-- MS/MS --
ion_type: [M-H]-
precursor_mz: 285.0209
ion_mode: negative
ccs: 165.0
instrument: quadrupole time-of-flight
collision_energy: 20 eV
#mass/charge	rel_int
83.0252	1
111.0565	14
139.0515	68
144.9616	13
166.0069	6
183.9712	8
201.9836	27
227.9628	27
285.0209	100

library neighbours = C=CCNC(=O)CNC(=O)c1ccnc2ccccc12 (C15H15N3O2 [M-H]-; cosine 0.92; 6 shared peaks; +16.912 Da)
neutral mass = 286.0276
candidate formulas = C12H12Cl2N2O2 (+2.1 ppm), C13H12F2OS2 (-5.5 ppm), C10H10N2O6S (+7.8 ppm), C14H8FN2O2P (-9.0 ppm), C8H16ClN2O3PS (-9.1 ppm); 52 CHNOPSFCl formulas within 10 ppm
formula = C12H12Cl2N2O2
precursor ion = C12H11Cl2N2O2-
groups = amide, benzene ring, aryl chloride
smiles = O=C(CNC(=O)c1ccc(Cl)c(Cl)c1)NC1CC1
